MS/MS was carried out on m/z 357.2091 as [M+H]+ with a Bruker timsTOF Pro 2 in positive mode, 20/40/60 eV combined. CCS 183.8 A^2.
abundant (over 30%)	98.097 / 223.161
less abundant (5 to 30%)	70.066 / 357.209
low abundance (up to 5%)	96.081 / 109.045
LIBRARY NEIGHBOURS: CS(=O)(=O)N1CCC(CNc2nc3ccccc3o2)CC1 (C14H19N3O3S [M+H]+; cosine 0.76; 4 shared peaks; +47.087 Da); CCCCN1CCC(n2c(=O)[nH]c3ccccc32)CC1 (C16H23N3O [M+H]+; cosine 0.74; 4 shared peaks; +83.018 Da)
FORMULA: C20H25FN4O
FRAGMENTS: 223.161 C13H20FN2+; 109.045 C7H6F+; 98.097 C6H12N+; 70.066 C4H8N+
SMILES: C(NC(=O)N(Cc1ccccc1F)C1CCN(C)CC1)c1ccncc1
